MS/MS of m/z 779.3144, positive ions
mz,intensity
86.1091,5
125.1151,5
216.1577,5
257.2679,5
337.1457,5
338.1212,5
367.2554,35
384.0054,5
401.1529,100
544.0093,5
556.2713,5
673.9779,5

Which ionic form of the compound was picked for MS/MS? [2M+Na]+. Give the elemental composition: C19H26N2O4S. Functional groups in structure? sulfone; phenol; urea; benzene ring. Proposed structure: CS(=O)(=O)C1CCC(NC(=O)N2CC=C(c3ccc(O)cc3)CC2)CC1. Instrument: Bruker timsTOF Pro 2. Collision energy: stepped 20/40/60 eV. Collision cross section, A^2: 276.4.
